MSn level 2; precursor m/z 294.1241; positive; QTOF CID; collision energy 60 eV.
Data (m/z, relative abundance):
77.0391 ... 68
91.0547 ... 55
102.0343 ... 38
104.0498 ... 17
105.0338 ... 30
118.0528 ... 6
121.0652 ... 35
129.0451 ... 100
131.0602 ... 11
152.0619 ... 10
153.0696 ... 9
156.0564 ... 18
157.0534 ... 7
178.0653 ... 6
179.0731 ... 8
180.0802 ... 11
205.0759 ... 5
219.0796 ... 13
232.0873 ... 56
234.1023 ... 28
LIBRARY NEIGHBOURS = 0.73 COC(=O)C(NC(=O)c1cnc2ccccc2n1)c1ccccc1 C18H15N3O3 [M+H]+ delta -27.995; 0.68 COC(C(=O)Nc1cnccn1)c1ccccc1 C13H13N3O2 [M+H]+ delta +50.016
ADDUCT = [M+H]+
CANDIDATE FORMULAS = C17H15N3O2 (+1.4 ppm), C16H20ClNO2 (-4.9 ppm), C9H19F4N3OS (-5.7 ppm), C10H20FN5S2 (+8.2 ppm), C15H14F3N3 (+9.7 ppm); 27 CHNOPSFCl formulas within 10 ppm
FORMULA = C17H15N3O2
RDBE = 12
GROUPS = amide, methoxy, benzene ring
SMILES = COC(C(=O)Nc1ccc2nccnc2c1)c1ccccc1
